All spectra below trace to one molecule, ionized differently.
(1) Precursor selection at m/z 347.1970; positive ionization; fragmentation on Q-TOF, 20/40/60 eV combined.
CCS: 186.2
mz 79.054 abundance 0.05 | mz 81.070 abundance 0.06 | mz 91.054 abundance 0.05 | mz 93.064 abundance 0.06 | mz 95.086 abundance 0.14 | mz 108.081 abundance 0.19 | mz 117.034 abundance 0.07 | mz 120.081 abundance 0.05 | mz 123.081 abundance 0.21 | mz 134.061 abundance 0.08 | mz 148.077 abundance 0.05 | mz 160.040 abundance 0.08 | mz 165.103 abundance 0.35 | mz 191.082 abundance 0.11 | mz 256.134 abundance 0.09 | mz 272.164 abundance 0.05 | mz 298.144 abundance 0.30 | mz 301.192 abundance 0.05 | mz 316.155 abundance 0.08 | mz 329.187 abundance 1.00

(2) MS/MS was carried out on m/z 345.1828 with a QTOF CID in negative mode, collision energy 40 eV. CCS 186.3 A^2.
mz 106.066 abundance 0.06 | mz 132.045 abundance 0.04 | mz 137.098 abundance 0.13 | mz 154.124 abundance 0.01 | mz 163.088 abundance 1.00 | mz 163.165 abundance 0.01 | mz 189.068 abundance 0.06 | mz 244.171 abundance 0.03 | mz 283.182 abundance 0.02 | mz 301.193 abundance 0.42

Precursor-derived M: 346.1897 from 347.1970 as [M+H]+, 346.1901 from 345.1828 as [M-H]-.
Question: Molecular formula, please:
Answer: C19H26N2O4
Question: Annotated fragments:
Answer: from the [M+H]+ precursor, 329.187 C19H25N2O3+, 298.144 C18H20NO3+, 165.103 C9H13N2O+, 123.081 C8H11O+, 108.081 C7H10N+
Question: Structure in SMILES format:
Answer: CNC(=O)c1ccc(C)c(NC(=O)CC2(CC(=O)O)CCCCC2)c1
